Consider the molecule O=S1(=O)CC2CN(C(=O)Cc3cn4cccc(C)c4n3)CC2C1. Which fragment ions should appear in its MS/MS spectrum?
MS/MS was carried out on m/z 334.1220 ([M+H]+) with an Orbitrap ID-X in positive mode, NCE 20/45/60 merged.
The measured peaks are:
DOMINANT [over 30%] | 145.076 [C9H9N2+] 334.122 [C16H20N3O3S+]
INTERMEDIATE [5 to 30%] | 119.060 [C7H7N2+] 173.071 [C10H9N2O+]
MINOR [up to 5%] | 162.058 [C6H12NO2S+] 270.160 [C16H20N3O+]
